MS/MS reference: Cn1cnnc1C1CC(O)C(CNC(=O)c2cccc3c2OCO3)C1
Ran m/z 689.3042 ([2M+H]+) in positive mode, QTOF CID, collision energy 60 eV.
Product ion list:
(345.1556; 38),
(327.1458; 100),
(226.0858; 2),
(205.1085; 4),
(180.1122; 4),
(162.1028; 56),
(149.0244; 47),
(148.0884; 2)
